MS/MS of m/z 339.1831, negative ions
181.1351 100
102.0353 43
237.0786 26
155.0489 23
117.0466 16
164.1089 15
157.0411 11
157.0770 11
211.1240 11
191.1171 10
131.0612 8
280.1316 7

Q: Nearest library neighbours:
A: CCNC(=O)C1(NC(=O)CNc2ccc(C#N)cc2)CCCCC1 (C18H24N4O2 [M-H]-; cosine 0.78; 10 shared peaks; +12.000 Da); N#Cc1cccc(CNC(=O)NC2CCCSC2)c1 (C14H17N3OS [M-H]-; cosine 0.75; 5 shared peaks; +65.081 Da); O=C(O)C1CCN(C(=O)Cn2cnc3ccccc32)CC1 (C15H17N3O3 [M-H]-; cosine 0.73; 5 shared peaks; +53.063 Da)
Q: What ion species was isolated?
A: [M-H]-
Q: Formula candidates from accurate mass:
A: C19H24N4O2 (+1.3 ppm), C13H30Cl2N6 (-1.5 ppm), C14H25ClN8 (+3.8 ppm), C17H34Cl2O2 (-9.4 ppm); 38 CHNOPSFCl formulas within 10 ppm
Q: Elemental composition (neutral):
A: C19H24N4O2
Q: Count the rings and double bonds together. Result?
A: 10
Q: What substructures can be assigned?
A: amide; aniline nitrogen; nitrile; benzene ring
Q: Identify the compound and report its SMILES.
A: C=CCNC(=O)C1(NC(=O)CNc2ccc(C#N)cc2)CCCCC1
Q: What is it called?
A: 1-{2-[(4-cyanophenyl)amino]acetamido}-N-(prop-2-en-1-yl)cyclohexane-1-carboxamide
Q: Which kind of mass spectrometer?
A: Bruker timsTOF Pro 2
Q: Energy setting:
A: 40 eV
Q: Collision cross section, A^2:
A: 189.6
